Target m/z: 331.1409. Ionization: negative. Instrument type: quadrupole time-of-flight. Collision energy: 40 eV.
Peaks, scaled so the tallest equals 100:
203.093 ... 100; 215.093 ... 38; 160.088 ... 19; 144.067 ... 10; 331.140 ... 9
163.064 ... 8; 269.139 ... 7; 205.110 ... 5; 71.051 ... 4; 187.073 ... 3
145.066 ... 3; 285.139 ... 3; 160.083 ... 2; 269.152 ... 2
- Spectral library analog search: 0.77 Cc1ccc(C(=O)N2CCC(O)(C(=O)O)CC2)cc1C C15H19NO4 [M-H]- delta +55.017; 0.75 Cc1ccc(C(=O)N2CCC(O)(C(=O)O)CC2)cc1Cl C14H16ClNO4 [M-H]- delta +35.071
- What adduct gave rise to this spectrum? [M-H]-
- Formula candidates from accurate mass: C16H20N4O4 (-0.8 ppm), C19H19F3N2 (-5.6 ppm), C12H16N10O2 (+7.2 ppm), C16H20F4N2O (-9.0 ppm), C12H26ClFN2O5 (-9.8 ppm); 49 CHNOPSFCl formulas within 10 ppm
- Predicted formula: C16H20N4O4
- Canonical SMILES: Cc1cc(C)n2nc(C)c(C(=O)N3CCC(O)(C(=O)O)CC3)c2n1
